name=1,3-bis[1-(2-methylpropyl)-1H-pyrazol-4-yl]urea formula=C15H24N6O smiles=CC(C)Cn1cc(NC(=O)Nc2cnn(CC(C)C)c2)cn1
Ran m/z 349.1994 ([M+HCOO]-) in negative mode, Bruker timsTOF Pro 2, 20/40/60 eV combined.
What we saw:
-----
81.0336 (I=3);
107.0116 (I=8);
108.0202 (I=7) C4H2N3O-;
137.0717 (I=9) C7H9N2O-;
138.1035 (I=8) C7H12N3-;
164.0836 (I=64) C8H10N3O-;
303.1936 (I=100) C15H23N6O-
-----
